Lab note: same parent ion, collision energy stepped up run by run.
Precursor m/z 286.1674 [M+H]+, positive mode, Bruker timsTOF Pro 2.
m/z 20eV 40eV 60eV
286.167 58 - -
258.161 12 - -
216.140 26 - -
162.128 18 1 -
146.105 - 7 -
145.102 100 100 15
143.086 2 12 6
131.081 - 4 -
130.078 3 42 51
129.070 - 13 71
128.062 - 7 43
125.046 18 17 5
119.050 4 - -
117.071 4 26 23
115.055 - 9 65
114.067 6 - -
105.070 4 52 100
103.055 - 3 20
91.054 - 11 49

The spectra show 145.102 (C11H13+) as the strongest signal at low energy, with 105.070 (C8H9+) taking its place at high energy.
{"fragments": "216.140 C14H18NO+, 162.128 C11H16N+, 145.102 C11H13+, 143.086 C11H11+, 130.078 C10H10+, 129.070 C10H9+, 128.062 C10H8+, 125.046 C4H5N4O+", "formula": "C15H19N5O", "smiles": "Cc1ccccc1C1CCCN1C(=O)CCc1nn[nH]n1"}
